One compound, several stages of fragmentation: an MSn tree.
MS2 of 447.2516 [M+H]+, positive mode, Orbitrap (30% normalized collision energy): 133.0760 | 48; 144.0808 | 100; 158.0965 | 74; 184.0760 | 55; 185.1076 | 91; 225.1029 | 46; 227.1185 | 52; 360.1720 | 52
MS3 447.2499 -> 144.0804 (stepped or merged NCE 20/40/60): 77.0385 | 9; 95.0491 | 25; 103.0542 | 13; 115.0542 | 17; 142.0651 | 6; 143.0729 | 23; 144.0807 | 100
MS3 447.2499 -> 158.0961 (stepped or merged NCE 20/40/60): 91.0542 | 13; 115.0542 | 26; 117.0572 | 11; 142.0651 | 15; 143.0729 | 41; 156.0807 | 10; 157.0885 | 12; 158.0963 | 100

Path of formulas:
C25H31N6O2+ -(C15H21N5O2)-> C10H10N+
C25H31N6O2+ -(C14H19N5O2)-> C11H12N+
Question: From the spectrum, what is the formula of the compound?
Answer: C25H30N6O2
Question: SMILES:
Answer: Cc1cc(C(=O)NC(C)C)ccc1NC(=O)c1nnn(-c2cccc3c2CCN(C)C3)c1C
